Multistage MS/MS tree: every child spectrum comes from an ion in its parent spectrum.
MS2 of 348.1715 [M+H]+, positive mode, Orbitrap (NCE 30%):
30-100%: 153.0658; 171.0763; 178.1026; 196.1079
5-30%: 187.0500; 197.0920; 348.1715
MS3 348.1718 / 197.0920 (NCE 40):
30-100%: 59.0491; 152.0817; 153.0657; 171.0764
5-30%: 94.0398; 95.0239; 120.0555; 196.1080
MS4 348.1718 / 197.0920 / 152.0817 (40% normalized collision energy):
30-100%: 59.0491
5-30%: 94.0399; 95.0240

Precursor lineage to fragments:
C18H23FN3O3+, minus C9H10FN gives C9H13N2O3+
formula	C18H22FN3O3
smiles	COCCn1ccc(C(=O)N2CCOC(c3cccc(F)c3)C2C)n1
